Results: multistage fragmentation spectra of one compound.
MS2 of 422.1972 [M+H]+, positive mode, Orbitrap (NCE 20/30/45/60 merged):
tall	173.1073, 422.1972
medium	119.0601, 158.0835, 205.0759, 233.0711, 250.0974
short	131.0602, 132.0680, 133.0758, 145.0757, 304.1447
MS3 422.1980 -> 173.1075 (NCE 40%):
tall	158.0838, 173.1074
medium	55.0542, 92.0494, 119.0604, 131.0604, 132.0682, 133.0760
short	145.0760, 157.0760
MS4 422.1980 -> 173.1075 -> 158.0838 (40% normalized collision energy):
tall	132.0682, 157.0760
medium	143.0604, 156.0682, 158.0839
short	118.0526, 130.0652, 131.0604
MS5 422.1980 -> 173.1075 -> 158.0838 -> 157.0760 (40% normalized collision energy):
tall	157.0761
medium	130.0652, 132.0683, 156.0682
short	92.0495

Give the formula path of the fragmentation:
C26H24N5O+ -(C15H11N3O)-> C11H13N2+ -(CH3)-> C10H10N2+ -(H)-> C10H9N2+
Question: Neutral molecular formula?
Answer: C26H23N5O
Question: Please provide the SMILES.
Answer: CC(C)C(NC(=O)c1cc(-c2cccnc2)nc2ccccc12)c1nc2ccccc2[nH]1
